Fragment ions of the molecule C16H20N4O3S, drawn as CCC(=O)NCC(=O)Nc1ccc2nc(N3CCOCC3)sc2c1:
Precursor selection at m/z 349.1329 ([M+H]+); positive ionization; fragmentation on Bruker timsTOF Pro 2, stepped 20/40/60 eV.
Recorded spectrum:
236.0863  999 <C11H14N3OS+>, 349.1347  912 <C16H21N4O3S+>, 248.0865  155 <C12H14N3OS+>, 192.0602  138 <C9H10N3S+>, 293.1077  134 <C13H17N4O2S+>, 204.0597  110 <C10H10N3S+>, 190.0438  53 <C9H8N3S+>, 150.0267  52 <C7H6N2S+>
